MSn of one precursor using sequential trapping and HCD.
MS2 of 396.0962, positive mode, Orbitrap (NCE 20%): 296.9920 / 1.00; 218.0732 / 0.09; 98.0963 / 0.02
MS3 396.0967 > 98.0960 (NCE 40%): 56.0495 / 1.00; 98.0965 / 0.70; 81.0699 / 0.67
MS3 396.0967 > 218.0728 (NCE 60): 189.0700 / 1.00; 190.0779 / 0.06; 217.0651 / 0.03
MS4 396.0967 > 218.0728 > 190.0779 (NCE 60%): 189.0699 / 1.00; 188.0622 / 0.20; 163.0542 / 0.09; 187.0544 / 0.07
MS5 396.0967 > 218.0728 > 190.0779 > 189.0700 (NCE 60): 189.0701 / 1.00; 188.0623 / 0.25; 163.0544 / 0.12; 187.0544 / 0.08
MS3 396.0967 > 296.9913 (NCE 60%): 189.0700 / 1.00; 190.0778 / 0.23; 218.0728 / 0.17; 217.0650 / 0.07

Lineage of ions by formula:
C22H23BrNO+ -(C16H11BrO)-> C6H12N+
C22H23BrNO+ -(C6H13BrN)-> C16H10O+ -(CO)-> C15H10+ -(H)-> C15H9+
C22H23BrNO+ -(C6H13N)-> C16H10BrO+
Ion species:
[M+H]+
Elemental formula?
C22H22BrNO
Chemical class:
Benzenoids > Indanes > Indanones
Predicted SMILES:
O=C1C(=Cc2ccccc2)C(NC2CCCCC2)c2cc(Br)ccc21
